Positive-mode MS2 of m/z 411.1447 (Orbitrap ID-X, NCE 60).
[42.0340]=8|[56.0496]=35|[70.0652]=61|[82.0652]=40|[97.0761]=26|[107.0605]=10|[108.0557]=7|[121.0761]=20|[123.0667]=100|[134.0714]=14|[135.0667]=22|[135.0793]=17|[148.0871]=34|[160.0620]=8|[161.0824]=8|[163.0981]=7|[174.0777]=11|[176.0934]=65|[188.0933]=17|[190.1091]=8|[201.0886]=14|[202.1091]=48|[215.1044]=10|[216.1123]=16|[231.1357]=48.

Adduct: [M+H]+
Candidate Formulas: C21H22ClF3N2O (+0.4 ppm), C19H19ClN8O (+0.9 ppm), C15H26F4O6S (-2.9 ppm), C24H21ClF2N2 (+3.1 ppm), C14H27N4O6PS (-3.6 ppm); 91 CHNOPSFCl formulas within 5 ppm
Formula: C19H19ClN8O
Fragments: 202.1091 C10H12N5+; 176.0934 C8H10N5+; 70.0652 C4H8N+
Smiles: Cc1nc2cncc(N3CCN(Cc4nc5ccc(Cl)cc5c(=O)[nH]4)CC3)n2n1
